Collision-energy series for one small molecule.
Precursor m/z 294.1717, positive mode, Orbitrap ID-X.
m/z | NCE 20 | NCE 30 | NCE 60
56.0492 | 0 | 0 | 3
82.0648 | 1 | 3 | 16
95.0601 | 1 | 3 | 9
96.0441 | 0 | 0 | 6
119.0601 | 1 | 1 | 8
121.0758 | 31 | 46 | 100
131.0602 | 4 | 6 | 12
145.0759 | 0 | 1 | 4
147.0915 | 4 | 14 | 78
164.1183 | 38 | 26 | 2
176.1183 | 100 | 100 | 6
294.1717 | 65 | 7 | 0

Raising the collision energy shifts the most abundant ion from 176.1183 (C10H14N3+) to 121.0758 (C7H9N2+).
1. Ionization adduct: [M+H]+
2. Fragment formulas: 176.1183 C10H14N3+, 164.1183 C9H14N3+, 147.0915 C9H11N2+, 131.0602 C8H7N2+, 121.0758 C7H9N2+, 82.0648 C5H8N+
3. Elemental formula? C17H19N5
4. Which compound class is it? Diazinanes / Piperazines
5. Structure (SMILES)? c1ccc(N2CCN(Cc3nc4ccccc4[nH]3)CC2)nc1
